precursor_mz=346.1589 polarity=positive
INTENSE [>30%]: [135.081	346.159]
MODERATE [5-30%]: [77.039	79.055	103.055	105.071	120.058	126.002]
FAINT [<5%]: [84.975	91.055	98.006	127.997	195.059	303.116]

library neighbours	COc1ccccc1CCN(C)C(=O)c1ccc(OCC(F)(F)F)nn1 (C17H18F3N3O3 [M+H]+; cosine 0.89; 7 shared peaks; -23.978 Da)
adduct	[M+H]+
formula	C18H23N3O2S
fragments	135.081 C9H11O+; 126.002 C5H4NOS+; 105.071 C8H9+
rdbe	9
smiles	COc1ccc(CCN2CCN(C(=O)c3csnc3C)CC2)cc1
name	1-[2-(4-methoxyphenyl)ethyl]-4-(3-methyl-1,2-thiazole-4-carbonyl)piperazine
instrument	Bruker timsTOF Pro 2
collision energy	stepped 20/40/60 eV
ccs	186.4
